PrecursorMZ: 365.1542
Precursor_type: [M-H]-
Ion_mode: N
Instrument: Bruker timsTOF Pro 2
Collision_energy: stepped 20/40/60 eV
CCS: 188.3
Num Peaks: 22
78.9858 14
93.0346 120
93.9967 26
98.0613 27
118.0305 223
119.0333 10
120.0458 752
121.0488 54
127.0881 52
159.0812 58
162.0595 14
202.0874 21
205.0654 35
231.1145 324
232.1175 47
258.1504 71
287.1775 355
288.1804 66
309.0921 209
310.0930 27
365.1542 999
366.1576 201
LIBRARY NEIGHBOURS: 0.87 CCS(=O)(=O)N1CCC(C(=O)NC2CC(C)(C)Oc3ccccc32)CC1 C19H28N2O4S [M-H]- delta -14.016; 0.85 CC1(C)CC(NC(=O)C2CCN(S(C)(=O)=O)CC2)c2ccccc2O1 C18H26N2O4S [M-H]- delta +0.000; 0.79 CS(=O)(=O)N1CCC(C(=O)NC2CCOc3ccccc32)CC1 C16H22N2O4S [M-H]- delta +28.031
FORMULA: C18H26N2O4S
PRECURSOR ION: C18H25N2O4S-
FRAGMENTS: 287.1775 C17H23N2O2-; 231.1145 C13H15N2O2-; 120.0458 C7H6NO-
GROUPS: amide, sulfonamide, benzene ring, piperidine
SMILES: CC1(C)CC(NC(=O)C2CCCN(S(C)(=O)=O)C2)c2ccccc2O1
